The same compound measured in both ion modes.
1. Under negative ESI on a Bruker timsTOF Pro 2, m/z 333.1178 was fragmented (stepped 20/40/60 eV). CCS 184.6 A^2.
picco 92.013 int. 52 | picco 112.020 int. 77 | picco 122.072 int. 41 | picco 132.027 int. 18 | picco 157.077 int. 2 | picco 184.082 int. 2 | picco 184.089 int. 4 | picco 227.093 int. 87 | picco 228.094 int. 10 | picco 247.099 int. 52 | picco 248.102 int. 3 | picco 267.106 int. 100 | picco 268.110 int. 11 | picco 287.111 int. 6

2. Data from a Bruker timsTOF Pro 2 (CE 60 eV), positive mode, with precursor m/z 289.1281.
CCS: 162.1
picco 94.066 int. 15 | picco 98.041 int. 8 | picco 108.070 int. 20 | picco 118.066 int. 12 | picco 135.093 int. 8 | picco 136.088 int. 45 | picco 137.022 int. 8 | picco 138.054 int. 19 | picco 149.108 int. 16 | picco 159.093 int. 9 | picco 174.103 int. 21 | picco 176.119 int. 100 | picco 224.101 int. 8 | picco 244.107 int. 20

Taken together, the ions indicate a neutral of 288.1196 from 333.1178 as [M+HCOO]-; 288.1208 from 289.1281 as [M+H]+.
- Formula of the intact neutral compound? C12H15F3N4O
- Main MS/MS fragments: from the [M+H]+ precursor, 244.107 C11H13F3N3+; 138.054 C5H7F3N+; 137.022 C5H4F3O+
- Assigned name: (3S,4S)-1-(2,6-dimethylpyrimidin-4-yl)-4-(trifluoromethyl)pyrrolidine-3-carboxamide
- Elucidated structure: Cc1cc(N2CC(C(N)=O)C(C(F)(F)F)C2)nc(C)n1
